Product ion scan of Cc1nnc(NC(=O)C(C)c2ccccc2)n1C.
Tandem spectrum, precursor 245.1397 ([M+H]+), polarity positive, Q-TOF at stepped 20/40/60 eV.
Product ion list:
strong (>30%): 105.0708 [C8H9+] 113.0830 [C4H9N4+]
medium (5-30%): 77.0396 [C6H5+] 79.0552 [C6H7+] 103.0549 [C8H7+] 245.1404 [C13H17N4O+]
